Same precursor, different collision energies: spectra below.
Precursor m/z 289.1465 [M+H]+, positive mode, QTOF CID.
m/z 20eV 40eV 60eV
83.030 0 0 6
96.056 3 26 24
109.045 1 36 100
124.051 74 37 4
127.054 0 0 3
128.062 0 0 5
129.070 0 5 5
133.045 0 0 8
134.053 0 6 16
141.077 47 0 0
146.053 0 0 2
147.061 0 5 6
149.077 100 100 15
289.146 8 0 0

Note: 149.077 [C10H10F+] is the top peak at low CE, replaced by 109.045 [C7H6F+] once the energy is high.
FORMULA	C15H17FN4O
SMILES	O=C(CCc1nnc[nH]1)NC1CCCc2ccc(F)cc21
